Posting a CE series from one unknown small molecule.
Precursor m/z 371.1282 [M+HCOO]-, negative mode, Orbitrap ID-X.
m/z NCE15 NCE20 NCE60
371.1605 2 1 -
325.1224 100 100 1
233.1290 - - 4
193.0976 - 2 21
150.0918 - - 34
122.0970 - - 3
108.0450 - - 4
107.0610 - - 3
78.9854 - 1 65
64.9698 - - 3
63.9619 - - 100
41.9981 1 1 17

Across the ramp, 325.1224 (C15H21N2O4S-) is the base peak at the low end and 63.9619 (O2S-) at the high end.
1. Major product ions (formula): 325.1224 C15H21N2O4S-; 193.0976 C10H13N2O2-; 150.0918 C9H12NO-; 78.9854 CH3O2S-; 63.9619 O2S-; 41.9981 CNO-
2. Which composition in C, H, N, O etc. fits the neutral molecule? C15H22N2O4S
3. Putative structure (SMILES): CC(C)Cc1cc(C(=O)NC2(C)CCS(=O)(=O)C2)cc(=O)[nH]1
